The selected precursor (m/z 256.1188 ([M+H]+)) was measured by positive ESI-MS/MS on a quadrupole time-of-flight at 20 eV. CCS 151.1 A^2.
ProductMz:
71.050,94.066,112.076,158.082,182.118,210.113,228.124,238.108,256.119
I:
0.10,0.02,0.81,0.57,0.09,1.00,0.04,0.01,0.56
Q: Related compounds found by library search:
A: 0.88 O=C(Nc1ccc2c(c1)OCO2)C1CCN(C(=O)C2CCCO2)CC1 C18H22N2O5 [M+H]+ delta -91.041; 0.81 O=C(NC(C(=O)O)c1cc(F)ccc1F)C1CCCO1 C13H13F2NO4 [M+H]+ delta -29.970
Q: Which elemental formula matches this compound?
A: C12H17NO5
Q: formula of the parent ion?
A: C12H18NO5+
Q: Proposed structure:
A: O=C(O)C1CC2OCCC2N1C(=O)C1CCCO1
